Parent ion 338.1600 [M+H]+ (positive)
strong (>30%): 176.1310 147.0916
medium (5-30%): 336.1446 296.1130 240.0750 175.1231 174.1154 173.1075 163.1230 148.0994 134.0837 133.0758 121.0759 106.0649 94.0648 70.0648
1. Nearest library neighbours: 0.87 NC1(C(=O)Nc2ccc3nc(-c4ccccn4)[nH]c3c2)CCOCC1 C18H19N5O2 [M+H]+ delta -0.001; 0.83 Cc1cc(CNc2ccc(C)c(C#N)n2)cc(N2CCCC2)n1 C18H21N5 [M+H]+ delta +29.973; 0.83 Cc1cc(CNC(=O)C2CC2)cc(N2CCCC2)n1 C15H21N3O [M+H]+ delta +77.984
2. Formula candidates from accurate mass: C13H20ClN9 (-0.9 ppm), C15H23ClF3N3 (-1.6 ppm), C12H24ClN5O4 (+3.1 ppm), C16H18F3N5 (+3.8 ppm); 20 CHNOPSFCl formulas within 5 ppm
3. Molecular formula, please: C16H18F3N5
4. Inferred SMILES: Cc1cc(CNc2nccc(C(F)(F)F)n2)cc(N2CCCC2)n1
5. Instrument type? Orbitrap ID-X
6. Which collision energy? NCE 60
